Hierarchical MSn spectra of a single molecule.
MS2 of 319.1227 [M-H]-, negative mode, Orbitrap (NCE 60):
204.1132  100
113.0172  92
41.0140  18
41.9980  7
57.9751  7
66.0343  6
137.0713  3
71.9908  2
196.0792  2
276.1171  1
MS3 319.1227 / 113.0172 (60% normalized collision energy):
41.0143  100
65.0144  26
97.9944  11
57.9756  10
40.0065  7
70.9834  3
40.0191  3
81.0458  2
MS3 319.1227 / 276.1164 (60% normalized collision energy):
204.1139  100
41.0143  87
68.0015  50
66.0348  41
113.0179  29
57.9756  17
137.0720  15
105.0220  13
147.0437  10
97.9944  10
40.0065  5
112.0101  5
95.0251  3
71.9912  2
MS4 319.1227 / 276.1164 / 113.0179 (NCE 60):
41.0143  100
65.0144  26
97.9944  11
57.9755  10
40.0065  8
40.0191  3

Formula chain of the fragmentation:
C15H19N4O2S-, minus C11H14N2O2 gives C4H5N2S-
C15H19N4O2S-, minus CHNO gives C14H18N3OS-, minus C10H13NO gives C4H5N2S-
formula	C15H20N4O2S
smiles	CC(C)CC(C(=O)Nc1nc(CC(N)=O)cs1)n1cccc1
name	N-[4-(2-amino-2-oxoethyl)-1,3-thiazol-2-yl]-4-methyl-2-(1H-pyrrol-1-yl)pentanamide
